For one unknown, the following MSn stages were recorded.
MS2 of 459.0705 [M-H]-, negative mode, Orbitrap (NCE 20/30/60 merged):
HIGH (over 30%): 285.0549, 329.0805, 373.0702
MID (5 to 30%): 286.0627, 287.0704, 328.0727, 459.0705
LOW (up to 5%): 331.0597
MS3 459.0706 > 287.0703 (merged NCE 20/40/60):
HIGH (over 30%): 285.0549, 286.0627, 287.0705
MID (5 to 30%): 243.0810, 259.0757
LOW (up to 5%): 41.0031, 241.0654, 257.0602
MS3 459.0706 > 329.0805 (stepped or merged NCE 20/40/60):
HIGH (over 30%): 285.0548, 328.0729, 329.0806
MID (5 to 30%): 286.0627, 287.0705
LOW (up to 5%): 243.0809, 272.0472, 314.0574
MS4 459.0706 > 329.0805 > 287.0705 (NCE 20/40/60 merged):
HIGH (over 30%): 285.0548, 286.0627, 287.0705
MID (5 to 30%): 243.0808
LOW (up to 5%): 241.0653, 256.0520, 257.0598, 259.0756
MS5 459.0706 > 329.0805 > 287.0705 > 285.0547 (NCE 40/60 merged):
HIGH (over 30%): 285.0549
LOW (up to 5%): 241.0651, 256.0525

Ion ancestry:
C25H15O9- -(C4H2O5)-> C21H13O4- -(C2H2O)-> C19H11O3- -(H2)-> C19H9O3-
What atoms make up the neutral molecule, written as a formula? C25H16O9
2D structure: CC(=O)Oc1ccc2c(c1)Oc1cc(OC(C)=O)ccc1C21OC(=O)c2ccc(C(=O)O)cc21
Compound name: 6-Carboxyfluorescein diacetate
